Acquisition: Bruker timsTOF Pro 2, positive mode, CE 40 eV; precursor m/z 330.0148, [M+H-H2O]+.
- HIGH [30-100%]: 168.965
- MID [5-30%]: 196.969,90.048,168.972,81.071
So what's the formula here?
C13H18BrNO3S
Inferred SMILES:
Cc1ccc(Br)c(S(=O)(=O)NCC2CCCC2O)c1
Substance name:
2-bromo-N-[(2-hydroxycyclopentyl)methyl]-5-methylbenzene-1-sulfonamide
